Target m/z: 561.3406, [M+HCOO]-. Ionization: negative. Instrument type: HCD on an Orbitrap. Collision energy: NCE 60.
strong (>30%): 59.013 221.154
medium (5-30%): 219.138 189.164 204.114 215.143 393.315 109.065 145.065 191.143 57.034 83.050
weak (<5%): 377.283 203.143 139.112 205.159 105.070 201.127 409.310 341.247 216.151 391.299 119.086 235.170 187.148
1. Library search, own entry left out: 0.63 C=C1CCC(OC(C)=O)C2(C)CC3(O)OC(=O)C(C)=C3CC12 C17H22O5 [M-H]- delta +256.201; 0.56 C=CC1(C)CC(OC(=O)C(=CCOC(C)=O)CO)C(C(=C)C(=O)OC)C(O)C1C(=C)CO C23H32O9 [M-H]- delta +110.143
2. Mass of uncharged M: 516.3451
3. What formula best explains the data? C31H48O6
4. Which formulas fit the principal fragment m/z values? 221.154 C14H21O2-; 219.138 C14H19O2-; 59.013 C2H3O2-
5. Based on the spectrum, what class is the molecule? Steroids and steroid derivatives / Steroid esters
6. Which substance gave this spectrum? fusidic acid
7. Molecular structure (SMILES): CC(=O)OC1CC2(C)C(CC(O)C3C4(C)CCC(O)C(C)C4CCC32C)C1=C(CCC=C(C)C)C(=O)O
8. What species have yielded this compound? Escherichia coli
